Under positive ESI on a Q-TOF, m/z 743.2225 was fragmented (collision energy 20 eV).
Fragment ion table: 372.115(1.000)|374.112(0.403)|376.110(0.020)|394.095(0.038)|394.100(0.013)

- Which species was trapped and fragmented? [2M+H]+
- Which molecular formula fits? C16H22ClN3O3S
